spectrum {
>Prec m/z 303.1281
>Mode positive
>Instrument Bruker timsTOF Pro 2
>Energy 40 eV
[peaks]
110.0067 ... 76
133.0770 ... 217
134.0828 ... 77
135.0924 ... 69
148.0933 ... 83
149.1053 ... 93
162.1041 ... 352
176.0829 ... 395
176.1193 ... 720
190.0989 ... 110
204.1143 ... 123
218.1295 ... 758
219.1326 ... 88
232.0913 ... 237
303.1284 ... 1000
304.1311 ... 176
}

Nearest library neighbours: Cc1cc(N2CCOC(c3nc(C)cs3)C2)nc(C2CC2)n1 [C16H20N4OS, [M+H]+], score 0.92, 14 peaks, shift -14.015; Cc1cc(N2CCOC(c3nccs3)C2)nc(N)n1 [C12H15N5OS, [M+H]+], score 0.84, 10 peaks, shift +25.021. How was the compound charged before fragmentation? [M+H]+. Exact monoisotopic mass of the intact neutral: 302.1201. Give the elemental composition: C15H18N4OS. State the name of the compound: 4-(2-cyclopropyl-6-methylpyrimidin-4-yl)-2-(1,3-thiazol-2-yl)morpholine. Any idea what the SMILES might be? Cc1cc(N2CCOC(c3nccs3)C2)nc(C2CC2)n1.
